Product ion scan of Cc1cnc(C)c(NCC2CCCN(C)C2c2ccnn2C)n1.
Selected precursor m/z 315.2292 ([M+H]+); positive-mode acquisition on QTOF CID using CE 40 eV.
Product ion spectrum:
above 30% of base peak: 95.0614 107.0617 136.0878 149.1086
5-30%: 83.0611 84.0815 110.0976 180.1508
Ion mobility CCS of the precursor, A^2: 176.3
